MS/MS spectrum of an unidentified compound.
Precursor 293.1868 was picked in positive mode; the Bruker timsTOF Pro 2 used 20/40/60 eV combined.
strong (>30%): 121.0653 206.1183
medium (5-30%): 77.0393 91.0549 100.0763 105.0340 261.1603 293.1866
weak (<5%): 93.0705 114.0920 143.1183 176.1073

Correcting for [M+H]+, the parent compound comes out at 293.1868 - 1.0073 = 292.1795 Da.
14 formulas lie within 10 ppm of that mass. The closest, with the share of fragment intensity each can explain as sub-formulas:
C9H24N8OS +0.5 ppm, 48%
C16H24N2O3 +2.8 ppm, 100%
C11H25ClN6O +5.8 ppm, 47%
C10H25N6O2P +6.4 ppm, 49%
C9H21FN8O2 +8.1 ppm, 49%
Since C16H24N2O3 explains more fragment intensity than any rival, it was chosen (+2.8 ppm, RDBE 6).
Fragment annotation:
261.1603 C15H21N2O2+, loss of methanol (CH4O)
206.1183 C12H16NO2+, loss of morpholine (C4H9NO)
121.0653 C8H9O+, loss of C8H16N2O2
105.0340 C7H5O+, loss of C9H20N2O2
100.0763 C5H10NO+, loss of C11H15NO2; methylene-morpholinium
91.0549 C7H7+, loss of C9H18N2O3; benzyl/tropylium
77.0393 C6H5+, loss of C10H20N2O3; phenyl
Substructures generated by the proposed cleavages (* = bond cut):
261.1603 *C(C(=O)N(C)CCN1CCOCC1)c1ccccc1
206.1183 *CCN(C)C(=O)C(OC)c1ccccc1
121.0653 *C(OC)c1ccccc1
105.0340 *OC(*)c1ccccc1
This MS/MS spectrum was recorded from COC(C(=O)N(C)CCN1CCOCC1)c1ccccc1, which has the formula C16H24N2O3.
